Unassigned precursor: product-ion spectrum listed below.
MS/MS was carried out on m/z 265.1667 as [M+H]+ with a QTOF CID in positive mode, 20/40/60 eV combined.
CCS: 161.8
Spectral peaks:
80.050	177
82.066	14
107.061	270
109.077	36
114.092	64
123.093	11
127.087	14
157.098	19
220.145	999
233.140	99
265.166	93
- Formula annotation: C13H20N4O2
- Give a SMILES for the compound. COCC1(C(N)=O)CCCN1Cc1cnc(C)nc1
